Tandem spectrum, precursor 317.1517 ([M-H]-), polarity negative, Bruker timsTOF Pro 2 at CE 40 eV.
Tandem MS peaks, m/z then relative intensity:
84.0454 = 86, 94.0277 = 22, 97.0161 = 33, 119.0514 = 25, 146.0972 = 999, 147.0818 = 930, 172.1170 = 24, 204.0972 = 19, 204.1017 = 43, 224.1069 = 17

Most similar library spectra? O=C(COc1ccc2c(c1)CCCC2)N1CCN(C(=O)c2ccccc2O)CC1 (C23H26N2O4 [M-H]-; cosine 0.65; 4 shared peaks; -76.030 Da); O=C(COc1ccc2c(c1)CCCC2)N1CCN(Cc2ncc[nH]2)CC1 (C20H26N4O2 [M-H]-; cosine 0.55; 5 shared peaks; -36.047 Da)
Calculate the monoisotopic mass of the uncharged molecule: 318.1580
Possible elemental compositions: C12H25F3N2O2S (+0.3 ppm), C17H22N2O4 (+3.2 ppm), C18H23FN2S (+7.5 ppm), C10H19FN8O3 (+8.1 ppm); 35 CHNOPSFCl formulas within 10 ppm
Composition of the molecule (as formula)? C17H22N2O4
Which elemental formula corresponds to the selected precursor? C17H21N2O4-
What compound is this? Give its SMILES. NC(=O)C1(NC(=O)COc2ccc3c(c2)CCCC3)CC(O)C1
What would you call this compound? (1s,3s)-3-hydroxy-1-[2-(5,6,7,8-tetrahydronaphthalen-2-yloxy)acetamido]cyclobutane-1-carboxamide
